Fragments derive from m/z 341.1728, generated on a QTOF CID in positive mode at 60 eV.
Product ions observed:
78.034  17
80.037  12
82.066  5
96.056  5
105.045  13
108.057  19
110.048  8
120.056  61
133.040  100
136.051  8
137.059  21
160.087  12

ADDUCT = [M+H]+
CANDIDATE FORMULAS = C15H29ClO6 (+0.8 ppm), C17H20N6O2 (+2.2 ppm), C12H21ClN10 (+4.7 ppm), C19H26F2OS (-5.1 ppm), C25H21F (+8.2 ppm); 49 CHNOPSFCl formulas within 10 ppm
FORMULA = C17H20N6O2
FRAGMENTS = 160.087 C9H10N3+, 136.051 C6H6N3O+, 133.040 C7H5N2O+, 120.056 C6H6N3+, 108.057 C5H6N3+, 105.045 C6H5N2+, 80.037 C4H4N2+, 78.034 C5H4N+
SMILES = COC1CC(CNC(=O)c2ccc(C#N)n2C)N(c2ccncn2)C1
